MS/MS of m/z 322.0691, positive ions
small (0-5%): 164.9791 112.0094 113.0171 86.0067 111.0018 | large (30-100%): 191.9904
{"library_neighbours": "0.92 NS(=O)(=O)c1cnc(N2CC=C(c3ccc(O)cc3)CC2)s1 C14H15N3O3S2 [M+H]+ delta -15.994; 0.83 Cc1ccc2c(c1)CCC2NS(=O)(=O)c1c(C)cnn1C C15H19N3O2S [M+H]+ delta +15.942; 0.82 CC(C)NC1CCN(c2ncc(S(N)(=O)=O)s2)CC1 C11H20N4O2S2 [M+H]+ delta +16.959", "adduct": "[M+H]+", "candidate_formulas": "C9H10F3N7OS (-0.4 ppm), C14H15N3O2S2 (+3.9 ppm), C13H11N3O7 (+6.6 ppm); 77 CHNOPSFCl formulas within 10 ppm", "formula": "C14H15N3O2S2", "smiles": "NS(=O)(=O)c1cnc(N2CC=C(c3ccccc3)CC2)s1", "instrument": "Bruker timsTOF Pro 2", "collision_energy": "40 eV"}
